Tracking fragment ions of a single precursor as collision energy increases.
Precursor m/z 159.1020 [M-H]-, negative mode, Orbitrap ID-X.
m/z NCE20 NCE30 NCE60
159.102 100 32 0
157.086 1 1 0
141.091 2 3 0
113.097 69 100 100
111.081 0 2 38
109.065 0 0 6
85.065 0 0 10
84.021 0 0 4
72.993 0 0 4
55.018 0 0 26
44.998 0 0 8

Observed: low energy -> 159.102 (C8H15O3-) base peak; high energy -> 113.097 (C7H13O-) base peak.
- Formula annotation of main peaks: 113.097 C7H13O-, 111.081 C7H11O-, 55.018 C3H3O-
- Molecular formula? C8H16O3
- What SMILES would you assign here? CCCCCCC(O)C(=O)O
- Name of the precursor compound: 2-HYDROXYOCTANOIC ACID
